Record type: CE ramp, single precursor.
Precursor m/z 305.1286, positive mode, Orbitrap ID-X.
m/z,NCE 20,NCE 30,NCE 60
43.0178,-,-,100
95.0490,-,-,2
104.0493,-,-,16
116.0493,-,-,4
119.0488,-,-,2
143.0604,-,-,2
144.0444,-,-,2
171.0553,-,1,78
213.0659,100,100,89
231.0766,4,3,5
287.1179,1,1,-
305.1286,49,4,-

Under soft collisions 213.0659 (C12H9N2O2+) leads; under hard collisions 43.0178 (C2H3O+) leads.
Adduct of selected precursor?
[M+H]+
What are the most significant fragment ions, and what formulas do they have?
213.0659 C12H9N2O2+, 171.0553 C10H7N2O+, 43.0178 C2H3O+
Give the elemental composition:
C19H16N2O2
SMILES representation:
CC(=O)c1nn(-c2ccccc2)cc1C(=O)c1ccc(C)cc1
